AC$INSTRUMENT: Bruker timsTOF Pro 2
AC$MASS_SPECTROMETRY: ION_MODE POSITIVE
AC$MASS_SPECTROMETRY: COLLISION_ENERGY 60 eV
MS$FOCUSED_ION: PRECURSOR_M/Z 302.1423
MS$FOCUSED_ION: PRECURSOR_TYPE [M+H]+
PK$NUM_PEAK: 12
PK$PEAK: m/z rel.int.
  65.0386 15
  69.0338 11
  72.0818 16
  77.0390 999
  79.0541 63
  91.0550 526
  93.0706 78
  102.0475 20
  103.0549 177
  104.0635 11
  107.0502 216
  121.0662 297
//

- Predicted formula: C14H23NO4S
- Suggested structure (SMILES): CCOc1cc(S(=O)(=O)NC(CC)CO)c(C)cc1C
- Identify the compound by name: 5-ethoxy-N-(1-hydroxybutan-2-yl)-2,4-dimethylbenzene-1-sulfonamide
